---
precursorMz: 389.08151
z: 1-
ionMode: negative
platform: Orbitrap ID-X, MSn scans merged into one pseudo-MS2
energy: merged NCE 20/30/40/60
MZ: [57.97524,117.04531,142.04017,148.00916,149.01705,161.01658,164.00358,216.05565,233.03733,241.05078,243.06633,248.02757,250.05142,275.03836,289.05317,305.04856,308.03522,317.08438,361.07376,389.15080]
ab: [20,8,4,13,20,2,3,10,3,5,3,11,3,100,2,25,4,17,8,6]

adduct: [M-H]-
precursor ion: C19H13N6O2S-
fragments: 149.01705 C7H5N2S-, 148.00916 C7H4N2S-, 117.04531 C7H5N2-
formula: C19H14N6O2S
rdbe: 16
groups: ester, benzene ring, imidazole, pyrimidine
smiles: CCOC(=O)c1nnn2c1nc(Sc1nc3ccccc3[nH]1)c1ccccc12
